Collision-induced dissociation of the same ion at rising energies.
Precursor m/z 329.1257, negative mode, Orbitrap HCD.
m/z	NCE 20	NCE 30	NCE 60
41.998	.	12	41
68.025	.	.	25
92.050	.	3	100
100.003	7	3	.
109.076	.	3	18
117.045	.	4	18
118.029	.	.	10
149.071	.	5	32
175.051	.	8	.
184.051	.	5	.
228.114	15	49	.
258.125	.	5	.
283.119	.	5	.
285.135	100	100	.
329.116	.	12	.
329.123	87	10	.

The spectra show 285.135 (C15H17N4O2-) as the strongest signal at low energy, with 92.050 (C6H6N-) taking its place at high energy.
{"adduct": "[M-H]-", "fragments": "285.135 C15H17N4O2-, 228.114 C13H14N3O-, 149.071 C8H9N2O-, 118.029 C7H4NO-, 117.045 C7H5N2-, 109.076 C6H9N2-, 92.050 C6H6N-, 41.998 CNO-", "formula": "C16H18N4O4", "smiles": "Cc1nn(C)c(C)c1C(=O)Nc1ccc(C(=O)NCC(=O)O)cc1"}
